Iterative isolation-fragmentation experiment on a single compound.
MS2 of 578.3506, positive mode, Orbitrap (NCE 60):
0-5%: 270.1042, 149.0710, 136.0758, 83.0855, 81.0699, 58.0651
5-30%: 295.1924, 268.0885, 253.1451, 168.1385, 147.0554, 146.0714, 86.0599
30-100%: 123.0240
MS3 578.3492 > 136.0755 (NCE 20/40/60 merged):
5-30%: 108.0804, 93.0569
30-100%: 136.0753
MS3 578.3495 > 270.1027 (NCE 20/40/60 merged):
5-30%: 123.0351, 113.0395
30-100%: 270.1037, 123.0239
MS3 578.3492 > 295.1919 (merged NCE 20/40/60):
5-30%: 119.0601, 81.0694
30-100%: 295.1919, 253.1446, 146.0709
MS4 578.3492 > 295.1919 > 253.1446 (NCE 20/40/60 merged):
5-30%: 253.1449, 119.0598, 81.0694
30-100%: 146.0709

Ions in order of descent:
C33H45FN5O3+ -(C15H22FNO3)-> C18H23N4+ -(C3H6)-> C15H17N4+
Q: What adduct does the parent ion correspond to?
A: [M+H]+
Q: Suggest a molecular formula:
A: C33H44FN5O3
Q: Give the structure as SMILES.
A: CC(C)NC(=O)C1CCC(n2c(NC(=O)c3ccc(F)cc3)nc3ccc(CN4CCC(C(C)(C)O)CC4)cc32)CC1
Q: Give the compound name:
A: Belizatinib
